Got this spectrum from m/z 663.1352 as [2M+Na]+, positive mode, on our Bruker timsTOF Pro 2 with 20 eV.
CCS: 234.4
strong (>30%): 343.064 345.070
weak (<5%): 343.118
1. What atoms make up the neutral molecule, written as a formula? C16H14ClFN2O2
2. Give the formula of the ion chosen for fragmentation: C32H28Cl2F2N4NaO4+
